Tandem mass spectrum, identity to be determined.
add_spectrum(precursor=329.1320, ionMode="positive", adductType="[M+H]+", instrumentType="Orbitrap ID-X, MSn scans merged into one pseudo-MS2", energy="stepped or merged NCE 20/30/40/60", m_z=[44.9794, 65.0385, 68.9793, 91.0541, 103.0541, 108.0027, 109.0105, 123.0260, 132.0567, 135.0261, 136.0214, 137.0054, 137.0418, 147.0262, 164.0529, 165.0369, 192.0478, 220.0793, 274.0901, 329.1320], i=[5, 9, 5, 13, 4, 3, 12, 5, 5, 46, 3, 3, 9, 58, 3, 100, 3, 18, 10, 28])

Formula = C18H20N2O2S
Smiles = CCSc1ccccc1C(=O)N1CC(Oc2ccnc(C)c2)C1
Name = 4-({1-[2-(ethylsulfanyl)benzoyl]azetidin-3-yl}oxy)-2-methylpyridine
